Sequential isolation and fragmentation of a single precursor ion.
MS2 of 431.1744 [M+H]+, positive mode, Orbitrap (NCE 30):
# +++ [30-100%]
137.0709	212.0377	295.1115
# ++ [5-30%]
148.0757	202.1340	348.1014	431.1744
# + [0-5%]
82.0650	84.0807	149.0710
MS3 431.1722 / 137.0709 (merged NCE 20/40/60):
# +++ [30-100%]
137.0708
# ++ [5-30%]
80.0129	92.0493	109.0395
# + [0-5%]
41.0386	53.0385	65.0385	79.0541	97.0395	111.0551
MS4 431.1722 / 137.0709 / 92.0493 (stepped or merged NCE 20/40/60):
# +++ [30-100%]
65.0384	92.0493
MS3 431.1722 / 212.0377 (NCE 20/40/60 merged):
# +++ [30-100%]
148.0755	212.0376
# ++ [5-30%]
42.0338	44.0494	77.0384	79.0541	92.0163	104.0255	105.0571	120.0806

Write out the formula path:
C21H27N4O4S+, minus C14H18N2O3S gives C7H9N2O+, minus CH3NO gives C6H6N+
C21H27N4O4S+, minus C12H17N3O gives C9H10NO3S+
1. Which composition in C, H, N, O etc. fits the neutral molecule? C21H26N4O4S
2. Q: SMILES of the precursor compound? CN(C)S(=O)(=O)c1ccc(C(=O)N2CCC(n3nc(C4CC4)ccc3=O)CC2)cc1
